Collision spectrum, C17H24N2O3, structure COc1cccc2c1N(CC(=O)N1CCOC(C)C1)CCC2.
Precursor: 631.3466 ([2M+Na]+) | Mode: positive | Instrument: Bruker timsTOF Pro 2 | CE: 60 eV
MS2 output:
masses = [327.168, 184.075]
heights = [100, 3]
CCS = 247.3
